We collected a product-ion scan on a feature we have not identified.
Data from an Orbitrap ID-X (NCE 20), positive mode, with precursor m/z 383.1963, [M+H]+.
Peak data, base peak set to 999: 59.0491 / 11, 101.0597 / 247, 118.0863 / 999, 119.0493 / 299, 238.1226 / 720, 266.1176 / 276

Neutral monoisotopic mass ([M+H]+): 383.1963 - 1.0073 = 382.1890 Da
Got 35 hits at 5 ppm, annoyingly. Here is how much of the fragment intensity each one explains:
C12H24F2N8O4 +0.4 ppm, 88%
C22H26N2O4 -0.6 ppm, 100%
C13H28FN6O4P -0.9 ppm, 88%
C14H30N4O6S +1.1 ppm, 88%
C15H23FN8O3 +3.4 ppm, 100%
Fragment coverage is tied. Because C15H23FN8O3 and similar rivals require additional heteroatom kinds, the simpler C22H26N2O4 is chosen (-0.6 ppm; RDBE 11).
Sub-formulas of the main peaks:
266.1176 C17H16NO2+, loss of C5H11NO2
238.1226 C16H16NO+, loss of C6H11NO3
119.0493 C8H7O+, loss of C14H20N2O3
118.0863 C5H12NO2+, loss of C17H15NO2
101.0597 C5H9O2+, loss of C17H18N2O2
Here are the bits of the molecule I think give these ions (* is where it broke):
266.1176 *C(=O)C(Cc1ccccc1)NC(=O)c1ccc(C)cc1
238.1226 *C(Cc1ccccc1)NC(=O)c1ccc(C)cc1
119.0493 *C(=O)c1ccc(C)cc1
118.0863 *NCCCC(=O)OC
Best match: COC(=O)CCCNC(=O)C(Cc1ccccc1)NC(=O)c1ccc(C)cc1 [C22H26N2O4]
